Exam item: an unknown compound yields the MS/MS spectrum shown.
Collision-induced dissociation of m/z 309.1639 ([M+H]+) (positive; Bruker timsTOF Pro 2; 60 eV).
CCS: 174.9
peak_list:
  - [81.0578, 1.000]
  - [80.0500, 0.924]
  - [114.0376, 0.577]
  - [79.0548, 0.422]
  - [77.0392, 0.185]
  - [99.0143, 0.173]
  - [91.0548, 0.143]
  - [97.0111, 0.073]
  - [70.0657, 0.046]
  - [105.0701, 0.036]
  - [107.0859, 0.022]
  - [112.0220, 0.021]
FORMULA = C16H24N2O2S
SMILES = CCOC1CC(NC(=O)Nc2cscc2C)C12CCCC2
